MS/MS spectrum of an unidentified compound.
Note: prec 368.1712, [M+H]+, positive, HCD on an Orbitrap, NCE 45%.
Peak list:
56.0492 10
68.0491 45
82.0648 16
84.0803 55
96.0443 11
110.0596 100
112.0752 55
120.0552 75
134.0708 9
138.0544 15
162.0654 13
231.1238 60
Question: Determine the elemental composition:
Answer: C19H21N5O3
Question: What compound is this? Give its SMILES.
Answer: Cc1noc(C)c1CC(=O)N1CCC(c2nc(-c3ccccn3)no2)CC1
